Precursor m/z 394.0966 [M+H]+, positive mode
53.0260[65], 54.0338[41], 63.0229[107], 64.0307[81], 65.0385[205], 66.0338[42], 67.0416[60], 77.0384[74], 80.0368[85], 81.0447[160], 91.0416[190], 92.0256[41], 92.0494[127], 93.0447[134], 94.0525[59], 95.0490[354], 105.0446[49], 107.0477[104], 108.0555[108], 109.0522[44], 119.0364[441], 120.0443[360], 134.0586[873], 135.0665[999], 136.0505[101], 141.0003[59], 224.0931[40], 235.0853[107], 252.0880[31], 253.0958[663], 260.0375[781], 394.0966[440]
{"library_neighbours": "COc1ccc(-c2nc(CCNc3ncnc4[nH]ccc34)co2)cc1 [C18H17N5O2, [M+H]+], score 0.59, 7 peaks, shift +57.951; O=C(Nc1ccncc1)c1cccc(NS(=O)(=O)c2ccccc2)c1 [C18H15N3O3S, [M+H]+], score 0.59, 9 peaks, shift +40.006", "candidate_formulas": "C17H17F2N5S2 (-0.1 ppm), C19H15N5O3S (-0.6 ppm), C16H16FN5O4S (-3.5 ppm), C10H14F2N9O4P (+4.8 ppm); 80 CHNOPSFCl formulas within 5 ppm", "formula": "C19H15N5O3S", "precursor_ion": "C19H16N5O3S+", "diagnostic_ions": "77.0384 = phenyl", "smiles": "O=C(Nc1nc2ccncc2[nH]1)c1ccc(NS(=O)(=O)c2ccccc2)cc1", "instrument": "Orbitrap ID-X, MSn scans merged into one pseudo-MS2", "collision_energy": "merged NCE 20/40/45/60"}
